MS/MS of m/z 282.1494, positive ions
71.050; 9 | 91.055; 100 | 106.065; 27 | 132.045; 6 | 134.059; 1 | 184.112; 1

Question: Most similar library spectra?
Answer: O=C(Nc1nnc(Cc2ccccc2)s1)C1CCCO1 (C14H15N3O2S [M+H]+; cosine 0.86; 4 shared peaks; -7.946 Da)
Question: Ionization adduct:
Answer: [M+H]+
Question: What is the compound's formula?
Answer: C18H19NO2
Question: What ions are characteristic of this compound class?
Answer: 91.055 = benzyl/tropylium
Question: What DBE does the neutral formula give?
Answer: 10
Question: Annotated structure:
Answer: O=C(Nc1ccccc1Cc1ccccc1)C1CCCO1
Question: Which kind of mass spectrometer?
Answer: Bruker timsTOF Pro 2
Question: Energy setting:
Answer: 40 eV
Question: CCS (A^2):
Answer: 161.2
